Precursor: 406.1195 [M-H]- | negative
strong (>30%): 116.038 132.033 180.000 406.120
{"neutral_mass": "407.1263", "formula": "C17H21N5O5S", "smiles": "O=C(C(=O)N1CCN(S(=O)(=O)c2c[nH]c3ncccc23)CC1)N1CCOCC1", "name": "1-(morpholin-4-yl)-2-(4-{1H-pyrrolo[2,3-b]pyridine-3-sulfonyl}piperazin-1-yl)ethane-1,2-dione", "instrument": "Bruker timsTOF Pro 2", "collision_energy": "40 eV", "ccs": "183.8"}
